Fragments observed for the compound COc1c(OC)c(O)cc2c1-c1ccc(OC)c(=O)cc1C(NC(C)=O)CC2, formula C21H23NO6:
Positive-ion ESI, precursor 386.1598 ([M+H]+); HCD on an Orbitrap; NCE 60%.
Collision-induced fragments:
intense (>30%): m/z 207.0808	209.0601 [C14H9O2+]	210.0680 [C14H10O2+]	223.0758 [C15H11O2+]	224.0836 [C15H12O2+]	235.0759 [C16H11O2+]	237.0549 [C15H9O3+]	251.0704 [C16H11O3+]	252.0783 [C16H12O3+]	253.0859 [C16H13O3+]	256.0733 [C15H12O4+]	267.1016 [C17H15O3+]	269.0813 [C16H13O4+]	281.0811 [C17H13O4+]	286.1084 [C16H16NO4+]	297.0768 [C17H13O5+]
